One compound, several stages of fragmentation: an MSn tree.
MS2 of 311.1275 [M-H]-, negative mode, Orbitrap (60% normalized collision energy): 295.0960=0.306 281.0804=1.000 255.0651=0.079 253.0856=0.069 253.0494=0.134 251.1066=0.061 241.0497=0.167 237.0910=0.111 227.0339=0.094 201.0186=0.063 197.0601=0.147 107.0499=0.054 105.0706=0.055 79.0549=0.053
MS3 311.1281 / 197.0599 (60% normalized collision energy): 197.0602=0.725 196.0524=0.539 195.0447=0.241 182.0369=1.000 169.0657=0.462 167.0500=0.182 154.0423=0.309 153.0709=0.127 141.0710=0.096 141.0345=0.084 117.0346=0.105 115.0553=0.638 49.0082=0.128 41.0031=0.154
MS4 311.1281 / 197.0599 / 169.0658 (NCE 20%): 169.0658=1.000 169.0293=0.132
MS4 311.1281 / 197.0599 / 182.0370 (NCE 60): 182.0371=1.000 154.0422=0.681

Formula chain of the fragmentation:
C19H19O4-, minus C6H10O2 gives C13H9O2-, minus CO gives C12H9O-
C19H19O4-, minus C6H10O2 gives C13H9O2-, minus CH3 gives C12H6O2-
FORMULA: C19H20O4
SMILES: C=CC(C)(C)c1c2c(c(O)c3ccc(=O)oc13)C=CC(C)(C)O2
NAME: nor-Dentatin
